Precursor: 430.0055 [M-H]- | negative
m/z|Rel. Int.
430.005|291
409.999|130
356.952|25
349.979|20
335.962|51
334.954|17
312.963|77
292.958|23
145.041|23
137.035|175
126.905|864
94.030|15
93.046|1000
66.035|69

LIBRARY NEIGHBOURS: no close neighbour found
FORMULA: C15H15FIN3O3
NEUTRAL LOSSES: FH (hydrogen fluoride) to 409.999
CLASS: Organoheterocyclic compounds > Pyridines and derivatives > Pyridinecarboxylic acids and derivatives
SMILES: O=C(NCC(O)CO)c1ccncc1Nc1ccc(I)cc1F
NAME: Pimasertib
INSTRUMENT: Orbitrap ID-X, MSn scans merged into one pseudo-MS2
COLLISION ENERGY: stepped or merged NCE 20/30/40/60
